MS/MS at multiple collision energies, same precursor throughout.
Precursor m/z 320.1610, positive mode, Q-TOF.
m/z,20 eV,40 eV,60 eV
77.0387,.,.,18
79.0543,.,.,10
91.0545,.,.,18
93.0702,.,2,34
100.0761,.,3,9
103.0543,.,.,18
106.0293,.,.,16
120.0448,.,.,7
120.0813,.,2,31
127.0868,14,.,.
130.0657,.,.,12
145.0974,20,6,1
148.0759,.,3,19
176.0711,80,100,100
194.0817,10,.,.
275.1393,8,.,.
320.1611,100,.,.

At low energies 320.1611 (C16H22N3O4+) dominates the spectrum; 176.0711 (C10H10NO2+) does so at high energies.
Which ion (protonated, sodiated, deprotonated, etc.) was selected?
[M+H]+
For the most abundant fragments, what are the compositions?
176.0711 C10H10NO2+, 148.0759 C9H10NO+, 145.0974 C6H13N2O2+, 130.0657 C9H8N+, 127.0868 C6H11N2O+, 120.0813 C8H10N+, 106.0293 C6H4NO+, 79.0543 C6H7+
Anyone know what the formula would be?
C16H21N3O4
Resolved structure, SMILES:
NC(=O)C1(O)CCCN(C(=O)c2cc3c([nH]c2=O)CCCC3)C1
